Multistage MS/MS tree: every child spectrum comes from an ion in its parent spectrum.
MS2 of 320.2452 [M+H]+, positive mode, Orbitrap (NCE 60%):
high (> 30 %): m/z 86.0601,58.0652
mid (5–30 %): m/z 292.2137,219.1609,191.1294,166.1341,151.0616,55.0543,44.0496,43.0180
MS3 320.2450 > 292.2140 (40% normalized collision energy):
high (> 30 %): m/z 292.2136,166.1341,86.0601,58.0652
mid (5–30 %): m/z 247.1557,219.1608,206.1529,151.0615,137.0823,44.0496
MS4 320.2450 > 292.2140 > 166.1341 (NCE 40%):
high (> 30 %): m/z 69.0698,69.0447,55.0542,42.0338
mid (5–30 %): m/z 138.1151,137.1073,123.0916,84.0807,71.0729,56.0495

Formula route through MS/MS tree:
C17H30N5O+ -(C2H4)-> C15H26N5O+
1. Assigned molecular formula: C17H29N5O
2. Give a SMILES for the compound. O=C(Cn1c(C2CCC2)nnc1N1CC(C)CC(C)C1)N(C)C
